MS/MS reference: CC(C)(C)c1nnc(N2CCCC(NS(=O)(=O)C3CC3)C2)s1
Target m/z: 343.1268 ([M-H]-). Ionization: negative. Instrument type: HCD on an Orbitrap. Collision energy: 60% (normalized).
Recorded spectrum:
abundant, > 30 %: 120.0117,105.0009 [C3H5O2S-]
less abundant, 5–30 %: 174.0790,79.9806 [H2NO2S-],63.9619 [O2S-],57.9753 [CNS-]
